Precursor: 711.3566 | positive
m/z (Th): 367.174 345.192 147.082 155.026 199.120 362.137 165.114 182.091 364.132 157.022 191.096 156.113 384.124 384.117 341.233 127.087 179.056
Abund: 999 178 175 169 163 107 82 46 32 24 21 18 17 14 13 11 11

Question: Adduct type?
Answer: [2M+Na]+
Question: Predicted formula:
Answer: C18H24N4O3
Question: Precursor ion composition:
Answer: C36H48N8NaO6+
Question: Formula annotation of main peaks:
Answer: 367.174 C18H24N4NaO3+; 199.120 C11H16N2Na+; 165.114 C8H13N4+; 147.082 C10H11O+
Question: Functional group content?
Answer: methoxy; urea; benzene ring
Question: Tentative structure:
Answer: COc1cccc2c1CCC2NC(=O)NCCc1nc(C(C)C)no1
Question: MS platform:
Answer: Bruker timsTOF Pro 2
Question: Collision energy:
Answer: 20/40/60 eV combined
Question: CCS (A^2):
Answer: 260.0
